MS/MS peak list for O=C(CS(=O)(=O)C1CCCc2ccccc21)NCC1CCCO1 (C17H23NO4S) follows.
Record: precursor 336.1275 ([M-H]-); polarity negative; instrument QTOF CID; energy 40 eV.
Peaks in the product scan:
mz,intensity,formula
63.963,704,O2S-
78.986,260,CH3O2S-
98.061,130,C5H8NO-
120.012,86,C3H6NO2S-
135.000,222,C3H5NO3S-
142.087,999,C7H12NO2-
162.022,439,C5H8NO3S-
205.042,720,C7H11NO4S-
